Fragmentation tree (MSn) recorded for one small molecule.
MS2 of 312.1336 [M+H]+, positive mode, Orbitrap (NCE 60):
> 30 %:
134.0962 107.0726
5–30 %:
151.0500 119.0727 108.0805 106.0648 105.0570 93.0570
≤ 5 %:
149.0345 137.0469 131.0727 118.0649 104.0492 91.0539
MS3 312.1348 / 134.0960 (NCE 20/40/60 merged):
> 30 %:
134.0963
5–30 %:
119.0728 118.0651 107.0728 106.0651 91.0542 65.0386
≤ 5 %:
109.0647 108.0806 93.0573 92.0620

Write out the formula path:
C17H18N3O3+, minus C8H6N2O3 gives C9H12N+
Molecular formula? C17H17N3O3. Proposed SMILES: Cc1cccc(NC2CCN(c3cccc([N+](=O)[O-])c3)C2=O)c1.
